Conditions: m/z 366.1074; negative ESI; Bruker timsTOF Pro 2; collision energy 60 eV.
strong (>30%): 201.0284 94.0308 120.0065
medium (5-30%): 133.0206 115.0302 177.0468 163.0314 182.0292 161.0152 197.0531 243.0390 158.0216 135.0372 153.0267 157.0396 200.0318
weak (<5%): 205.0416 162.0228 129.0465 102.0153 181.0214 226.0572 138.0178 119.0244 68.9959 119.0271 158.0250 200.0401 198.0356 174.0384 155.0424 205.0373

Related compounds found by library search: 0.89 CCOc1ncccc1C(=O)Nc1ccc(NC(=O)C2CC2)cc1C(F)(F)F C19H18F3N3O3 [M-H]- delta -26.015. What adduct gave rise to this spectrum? [M-H]-. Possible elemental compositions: C12H22FN5O3S2 (-0.4 ppm), C17H16F3N3O3 (+0.8 ppm), C14H17N5O7 (+5.1 ppm), C17H19ClF5N (+5.6 ppm), C14H26Cl2F3NS (+8.6 ppm); 105 CHNOPSFCl formulas within 10 ppm. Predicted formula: C17H16F3N3O3. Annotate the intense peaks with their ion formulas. 243.0390 C10H6F3N2O2-, 201.0284 C8H4F3N2O-, 197.0531 C9H7F2N2O-, 182.0292 C8H4F2N2O-, 177.0468 C9H6FN2O-, 158.0216 C7H3F3N-, 157.0396 C9H5N2O-, 153.0267 C7H3F2N2-. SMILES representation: CCOc1ncccc1C(=O)Nc1ccc(NC(C)=O)cc1C(F)(F)F.
